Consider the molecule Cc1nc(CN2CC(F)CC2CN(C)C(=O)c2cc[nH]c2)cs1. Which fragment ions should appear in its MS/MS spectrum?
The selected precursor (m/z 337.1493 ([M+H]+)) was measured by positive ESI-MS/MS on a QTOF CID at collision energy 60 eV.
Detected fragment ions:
    70.9956:41
    80.0503:3
    94.0292:80 C5H4NO+
    94.0658:3
    96.0813:4 C6H10N+
    112.0219:100 C5H6NS+
    120.0445:3 C7H6NO+
    136.0223:5
    213.0859:4 C10H14FN2S+
CCS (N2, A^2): 175.3
